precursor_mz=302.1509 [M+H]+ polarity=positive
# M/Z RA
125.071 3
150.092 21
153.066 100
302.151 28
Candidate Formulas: C16H19N3O3 (+3.3 ppm), C8H24ClN7OS (-5.1 ppm), C16H22ClF2N (+9.1 ppm); 30 CHNOPSFCl formulas within 10 ppm
Formula: C16H19N3O3
Smiles: Cc1noc(CCCC(=O)N2CCc3ccc(O)cc3C2)n1
Instrument: Bruker timsTOF Pro 2
Collision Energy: 20 eV
Ccs: 173.5
